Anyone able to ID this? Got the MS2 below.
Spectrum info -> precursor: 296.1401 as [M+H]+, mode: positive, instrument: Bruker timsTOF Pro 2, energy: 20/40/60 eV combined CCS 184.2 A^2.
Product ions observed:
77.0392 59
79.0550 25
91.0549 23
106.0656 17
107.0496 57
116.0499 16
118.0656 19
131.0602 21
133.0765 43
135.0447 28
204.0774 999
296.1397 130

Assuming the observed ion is [M+H]+, M is 296.1401 - 1.0073 = 295.1328 Da.
formula_candidates=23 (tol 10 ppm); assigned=C17H17N3O2; error=+2.5 ppm; rdbe=11
Candidate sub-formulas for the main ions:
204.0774 C10H10N3O2+, loss of C7H8
107.0496 C7H7O+, loss of C10H11N3O
77.0392 C6H5+, loss of C11H13N3O2; phenyl
Substructure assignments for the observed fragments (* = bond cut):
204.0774 *OC(=O)c1ccc(-n2cncn2)c(C)c1
107.0496 *OC1(CC#C)CCC1
The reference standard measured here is 1-(prop-2-yn-1-yl)cyclobutyl 3-methyl-4-(1H-1,2,4-triazol-1-yl)benzoate, C17H17N3O2, C#CCC1(OC(=O)c2ccc(-n3cncn3)c(C)c2)CCC1.
